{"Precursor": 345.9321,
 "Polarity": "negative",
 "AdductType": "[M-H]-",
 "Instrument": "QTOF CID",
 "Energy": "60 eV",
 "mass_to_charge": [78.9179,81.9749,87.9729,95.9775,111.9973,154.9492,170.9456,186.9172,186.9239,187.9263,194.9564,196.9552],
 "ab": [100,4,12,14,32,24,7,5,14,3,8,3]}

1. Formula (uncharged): C10H10BrN3O2S2
2. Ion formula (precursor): C10H9BrN3O2S2-
3. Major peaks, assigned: 154.9492 C6H4Br-; 111.9973 C3H2N3S-; 78.9179 Br-
4. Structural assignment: CSc1c[nH]nc1NS(=O)(=O)c1ccc(Br)cc1
